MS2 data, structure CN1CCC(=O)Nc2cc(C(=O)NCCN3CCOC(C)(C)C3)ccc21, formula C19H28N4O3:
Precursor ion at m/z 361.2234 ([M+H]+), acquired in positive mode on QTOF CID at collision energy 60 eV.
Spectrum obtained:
strong (>30%): 203.0820 [C11H11N2O2+] 133.0774 [C8H9N2+]
medium (5-30%): 246.1247 [C13H16N3O2+] 175.0874 [C10H11N2O+] 147.0924 [C9H11N2+] 132.0690 [C8H8N2+] 121.0770 [C7H9N2+] 106.0660 [C7H8N+] 92.0504 [C6H6N+]
weak (<5%): 161.0715 [C9H9N2O+] 132.0818 [C9H10N+] 119.0612 [C7H7N2+] 94.0658 [C6H8N+]
Ion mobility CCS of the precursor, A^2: 196.2
